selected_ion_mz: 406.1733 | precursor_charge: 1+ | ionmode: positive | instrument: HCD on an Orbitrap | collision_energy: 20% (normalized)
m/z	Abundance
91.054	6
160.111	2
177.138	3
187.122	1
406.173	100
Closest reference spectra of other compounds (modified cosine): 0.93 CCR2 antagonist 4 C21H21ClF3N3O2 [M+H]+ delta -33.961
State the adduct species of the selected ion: [M+H]+
Formulas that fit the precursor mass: C11H20F5N9O2 (0.0 ppm), C11H29ClFN9S2 (+0.1 ppm), C21H22F3N3O2 (-1.0 ppm), C15H30ClF2N3O3S (-1.0 ppm), C13H30Cl2FN7S (+3.9 ppm); 59 CHNOPSFCl formulas within 5 ppm
Which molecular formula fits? C21H22F3N3O2
Which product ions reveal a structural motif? 91.054 = benzyl/tropylium
What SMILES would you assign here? c1(C(F)(F)F)cccc(C(=O)NCC(=O)NC2CCN(Cc3ccccc3)C2)c1
